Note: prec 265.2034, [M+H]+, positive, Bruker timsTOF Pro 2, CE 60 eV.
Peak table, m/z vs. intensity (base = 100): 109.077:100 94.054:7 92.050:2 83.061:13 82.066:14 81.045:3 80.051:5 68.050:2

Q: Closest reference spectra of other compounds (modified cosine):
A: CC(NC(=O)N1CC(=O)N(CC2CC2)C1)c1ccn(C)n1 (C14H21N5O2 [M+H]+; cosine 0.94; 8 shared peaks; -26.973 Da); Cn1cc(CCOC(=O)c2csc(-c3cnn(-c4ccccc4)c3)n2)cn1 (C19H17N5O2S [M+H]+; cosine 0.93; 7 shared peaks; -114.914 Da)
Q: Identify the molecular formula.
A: C14H24N4O
Q: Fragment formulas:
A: 109.077 C6H9N2+, 94.054 C5H6N2+, 83.061 C4H7N2+, 82.066 C5H8N+, 80.051 C5H6N+
Q: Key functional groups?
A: urea; pyrazole
Q: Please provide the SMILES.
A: Cn1cc(CCNC(=O)NC2CCCCCC2)cn1
